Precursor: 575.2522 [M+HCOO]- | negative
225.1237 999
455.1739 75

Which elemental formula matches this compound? C27H38N4O5S
Assign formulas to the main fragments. 225.1237 C11H17N2O3-
2D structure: Cc1ncsc1-c1ccc(CNC(=O)C2CC(O)CN2C(=O)C(NC(=O)OC(C)(C)C)C(C)(C)C)cc1
What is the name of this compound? (S,R,S)-AHPC-Boc
Instrument: Orbitrap ID-X
Collision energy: NCE 15%
